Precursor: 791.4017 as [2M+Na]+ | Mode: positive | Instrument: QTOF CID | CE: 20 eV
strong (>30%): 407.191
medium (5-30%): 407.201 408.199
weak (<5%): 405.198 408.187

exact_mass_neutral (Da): 384.2049. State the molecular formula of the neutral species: C22H28N2O4. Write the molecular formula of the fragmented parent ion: C44H56N4NaO8+.
